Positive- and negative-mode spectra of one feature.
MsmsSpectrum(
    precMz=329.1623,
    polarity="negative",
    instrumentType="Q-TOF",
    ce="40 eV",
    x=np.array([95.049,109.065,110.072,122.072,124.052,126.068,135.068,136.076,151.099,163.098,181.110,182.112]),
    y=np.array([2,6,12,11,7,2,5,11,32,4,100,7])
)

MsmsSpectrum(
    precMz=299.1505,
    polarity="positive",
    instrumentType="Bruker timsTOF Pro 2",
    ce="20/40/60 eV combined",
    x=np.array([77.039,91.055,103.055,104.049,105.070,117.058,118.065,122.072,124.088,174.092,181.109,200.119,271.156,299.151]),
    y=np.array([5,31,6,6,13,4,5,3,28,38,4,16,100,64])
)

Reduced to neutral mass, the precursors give 330.1696 from 329.1623 as [M-H]-; 330.1694 from 299.1505 as [M+H-CH3OH]+.
Formula: C17H22N4O3
Fragments: from the [M-H]- precursor, 181.110 C8H13N4O-; 151.099 C7H11N4-; 136.076 C8H10NO-; 122.072 C6H8N3-; 110.072 C5H8N3-
Smiles: CCc1n[nH]c(C2CN(C(=O)C(OC)c3ccccc3)CCO2)n1
Name: 1-[2-(3-ethyl-1H-1,2,4-triazol-5-yl)morpholin-4-yl]-2-methoxy-2-phenylethan-1-one
